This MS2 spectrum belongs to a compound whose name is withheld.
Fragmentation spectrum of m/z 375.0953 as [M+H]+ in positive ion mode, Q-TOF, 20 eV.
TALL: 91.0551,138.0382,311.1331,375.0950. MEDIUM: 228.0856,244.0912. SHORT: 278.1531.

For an [M+H]+ ion, the uncharged species has mass 375.0953 - 1.0073 = 374.0880 Da.
10 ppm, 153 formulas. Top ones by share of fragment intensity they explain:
C14H19FN4O3S2 -0.6 ppm, 100%
C14H25ClFO4PS -0.9 ppm, 100%
C15H23N2O3PS2 -2.0 ppm, 100%
C17H18N4O2S2 +2.4 ppm, 100%
Parsimony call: C17H18N4O2S2 (+2.4 ppm, RDBE 11) beats C14H19FN4O3S2, which covers the fragments equally but needs more heteroatom kinds.
Consistent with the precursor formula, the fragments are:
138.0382 C7H8NS+, loss of C10H11N3O2S
91.0551 C7H7+, loss of C10H12N4O2S2; benzyl/tropylium
Matched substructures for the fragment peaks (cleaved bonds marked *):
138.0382 *Cc1csc(C2CC2)n1
91.0551 *Cc1ccccc1
Best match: 4-benzyl-3-[(2-cyclopropyl-1,3-thiazol-4-yl)methanesulfonyl]-5-methyl-4H-1,2,4-triazole (C17H18N4O2S2), SMILES Cc1nnc(S(=O)(=O)Cc2csc(C3CC3)n2)n1Cc1ccccc1
